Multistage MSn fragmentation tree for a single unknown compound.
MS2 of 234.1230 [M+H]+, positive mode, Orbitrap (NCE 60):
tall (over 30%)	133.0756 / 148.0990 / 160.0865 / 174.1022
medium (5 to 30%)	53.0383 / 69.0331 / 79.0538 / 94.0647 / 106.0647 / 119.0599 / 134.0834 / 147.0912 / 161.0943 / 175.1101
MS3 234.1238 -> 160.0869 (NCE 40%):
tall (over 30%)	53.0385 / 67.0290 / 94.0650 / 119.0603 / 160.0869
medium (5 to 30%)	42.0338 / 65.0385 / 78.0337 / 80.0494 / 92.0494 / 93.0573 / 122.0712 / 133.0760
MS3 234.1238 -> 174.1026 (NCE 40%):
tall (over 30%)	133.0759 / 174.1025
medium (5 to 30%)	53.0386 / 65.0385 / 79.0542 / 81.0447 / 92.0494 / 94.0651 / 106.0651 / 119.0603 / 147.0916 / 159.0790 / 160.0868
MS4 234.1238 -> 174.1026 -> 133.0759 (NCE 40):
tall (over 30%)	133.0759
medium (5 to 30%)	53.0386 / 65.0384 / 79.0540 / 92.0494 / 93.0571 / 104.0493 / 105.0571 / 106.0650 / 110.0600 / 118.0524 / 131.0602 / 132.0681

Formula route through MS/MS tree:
C12H16N3O2+ -(C3H6O2)-> C9H10N3+
C12H16N3O2+ -(C2H4O2)-> C10H12N3+ -(C2H3N)-> C8H9N2+
Elemental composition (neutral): C12H15N3O2
2D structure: Cc1cc2nc(C)c(CCC(=O)O)c(C)n2n1
